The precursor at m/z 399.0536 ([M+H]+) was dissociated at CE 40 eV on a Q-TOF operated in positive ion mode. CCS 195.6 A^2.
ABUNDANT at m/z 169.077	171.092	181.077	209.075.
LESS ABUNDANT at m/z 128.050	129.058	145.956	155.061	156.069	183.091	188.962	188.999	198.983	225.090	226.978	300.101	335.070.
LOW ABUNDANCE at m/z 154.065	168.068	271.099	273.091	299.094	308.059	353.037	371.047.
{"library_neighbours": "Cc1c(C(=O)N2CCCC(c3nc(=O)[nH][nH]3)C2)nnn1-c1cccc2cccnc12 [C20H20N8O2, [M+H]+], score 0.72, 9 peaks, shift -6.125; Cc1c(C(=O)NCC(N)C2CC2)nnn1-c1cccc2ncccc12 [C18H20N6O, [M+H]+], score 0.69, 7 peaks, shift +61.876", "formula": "C18H12Cl2N6O", "fragments": "188.962 C6H3Cl2N2O+; 145.956 C5H2Cl2N+; 129.058 C9H7N+; 128.050 C9H6N+", "groups": "amide, benzene ring, pyridine, aryl chloride", "smiles": "Cc1c(C(=O)Nc2cc(Cl)c(Cl)cn2)nnn1-c1cccc2cccnc12", "name": "N-(4,5-dichloropyridin-2-yl)-5-methyl-1-(quinolin-8-yl)-1H-1,2,3-triazole-4-carboxamide"}
